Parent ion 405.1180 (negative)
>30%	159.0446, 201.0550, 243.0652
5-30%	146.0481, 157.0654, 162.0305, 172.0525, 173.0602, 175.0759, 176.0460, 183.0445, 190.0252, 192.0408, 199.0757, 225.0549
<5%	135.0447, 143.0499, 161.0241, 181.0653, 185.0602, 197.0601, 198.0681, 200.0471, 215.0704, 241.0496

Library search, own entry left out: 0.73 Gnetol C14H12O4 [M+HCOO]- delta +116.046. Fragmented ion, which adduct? [M-H]-. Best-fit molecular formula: C20H22O9. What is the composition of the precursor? C20H21O9-. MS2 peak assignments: 243.0652 C14H11O4-; 201.0550 C12H9O3-; 159.0446 C10H7O2-. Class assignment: Stilbene glycosides. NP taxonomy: Shikimates and Phenylpropanoids > Stilbenoids. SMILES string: OCC1OC(Oc2cc(O)cc(C=Cc3ccc(O)c(O)c3)c2)C(O)C(O)C1O. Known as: Astringin. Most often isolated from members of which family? Pinaceae. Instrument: Orbitrap ID-X. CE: NCE 60.
